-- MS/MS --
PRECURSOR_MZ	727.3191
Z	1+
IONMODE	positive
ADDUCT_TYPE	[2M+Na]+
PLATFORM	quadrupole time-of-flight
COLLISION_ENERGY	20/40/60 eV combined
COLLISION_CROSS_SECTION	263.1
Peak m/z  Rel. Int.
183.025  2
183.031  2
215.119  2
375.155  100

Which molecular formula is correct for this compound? C18H20N6O2. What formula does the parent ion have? C36H40N12NaO4+. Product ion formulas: 375.155 C18H20N6NaO2+. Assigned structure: COc1ccccc1C1CN(C(=O)Cc2nc3ncccn3n2)CCN1. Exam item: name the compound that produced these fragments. 1-[3-(2-methoxyphenyl)piperazin-1-yl]-2-{[1,2,4]triazolo[1,5-a]pyrimidin-2-yl}ethan-1-one.
